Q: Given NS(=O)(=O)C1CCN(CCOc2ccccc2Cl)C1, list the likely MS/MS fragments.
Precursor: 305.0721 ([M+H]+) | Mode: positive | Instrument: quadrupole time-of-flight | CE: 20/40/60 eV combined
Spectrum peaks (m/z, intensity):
mz: 68.050, int: 6 = C4H6N+ / mz: 69.058, int: 4 = C4H7N+ / mz: 82.066, int: 4 = C5H8N+
mz: 91.055, int: 5 = C7H7+ / mz: 96.081, int: 34 = C6H10N+ / mz: 177.070, int: 21 = C6H13N2O2S+
mz: 224.084, int: 25 = C12H15ClNO+ / mz: 305.073, int: 100 = C12H18ClN2O3S+
